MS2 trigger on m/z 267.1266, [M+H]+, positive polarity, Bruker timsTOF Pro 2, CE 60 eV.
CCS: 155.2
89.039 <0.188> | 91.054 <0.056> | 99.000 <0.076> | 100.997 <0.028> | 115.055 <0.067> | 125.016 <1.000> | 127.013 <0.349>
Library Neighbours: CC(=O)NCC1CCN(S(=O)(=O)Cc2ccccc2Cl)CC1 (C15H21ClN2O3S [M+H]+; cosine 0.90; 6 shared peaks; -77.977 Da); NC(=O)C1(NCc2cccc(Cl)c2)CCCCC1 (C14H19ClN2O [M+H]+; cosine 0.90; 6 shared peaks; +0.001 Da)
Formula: C14H19ClN2O
Fragments: 125.016 C7H6Cl+; 115.055 C9H7+
Diagnostic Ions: 125.016 = chlorobenzyl
Smiles: CC(C)(C(=O)N1CCC(N)C1)c1ccccc1Cl
Name: 1-[(3R)-3-aminopyrrolidin-1-yl]-2-(2-chlorophenyl)-2-methylpropan-1-one
